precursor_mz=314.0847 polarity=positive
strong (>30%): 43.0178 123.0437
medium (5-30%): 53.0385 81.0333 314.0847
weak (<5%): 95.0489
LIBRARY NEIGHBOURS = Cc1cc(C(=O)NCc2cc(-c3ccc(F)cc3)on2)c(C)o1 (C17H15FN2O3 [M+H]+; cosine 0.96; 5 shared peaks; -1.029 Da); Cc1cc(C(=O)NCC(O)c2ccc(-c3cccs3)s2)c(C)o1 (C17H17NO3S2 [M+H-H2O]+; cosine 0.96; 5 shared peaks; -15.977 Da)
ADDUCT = [M+H-H2O]+
NEUTRAL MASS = 331.0878
FORMULA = C17H17NO4S
PRECURSOR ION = C17H16NO3S+
RDBE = 10
SMILES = Cc1cc(C(=O)NCC(O)(c2ccoc2)c2cccs2)c(C)o1
INSTRUMENT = Orbitrap ID-X, MSn scans merged into one pseudo-MS2
COLLISION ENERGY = stepped or merged NCE 15/20/40/60
